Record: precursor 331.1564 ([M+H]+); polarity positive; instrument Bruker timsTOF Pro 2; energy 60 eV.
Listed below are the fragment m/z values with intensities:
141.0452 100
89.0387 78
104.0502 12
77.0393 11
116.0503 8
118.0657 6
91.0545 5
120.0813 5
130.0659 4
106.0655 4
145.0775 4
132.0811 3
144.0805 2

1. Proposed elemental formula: C20H18N4O
2. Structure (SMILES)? N#Cc1nc(-c2ccccc2)oc1N1CCN(c2ccccc2)CC1
